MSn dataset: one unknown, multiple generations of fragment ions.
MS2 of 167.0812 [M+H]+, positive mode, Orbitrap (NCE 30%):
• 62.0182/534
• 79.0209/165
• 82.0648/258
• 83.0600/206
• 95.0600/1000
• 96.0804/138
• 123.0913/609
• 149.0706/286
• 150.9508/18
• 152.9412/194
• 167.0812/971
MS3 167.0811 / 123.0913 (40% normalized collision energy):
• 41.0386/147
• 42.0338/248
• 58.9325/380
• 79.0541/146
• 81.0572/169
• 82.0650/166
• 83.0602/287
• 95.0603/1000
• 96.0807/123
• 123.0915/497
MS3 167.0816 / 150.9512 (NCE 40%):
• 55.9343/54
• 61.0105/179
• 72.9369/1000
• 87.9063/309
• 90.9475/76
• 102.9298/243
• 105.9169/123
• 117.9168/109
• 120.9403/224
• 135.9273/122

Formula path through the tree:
C8H11N2O2+, minus CO2 gives C7H11N2+
- Which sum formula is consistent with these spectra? C8H10N2O2
- What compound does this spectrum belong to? 5-cyclopropyl-1-methyl-1H-pyrazole-4-carboxylic acid
- Canonical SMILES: Cn1ncc(C(=O)O)c1C1CC1
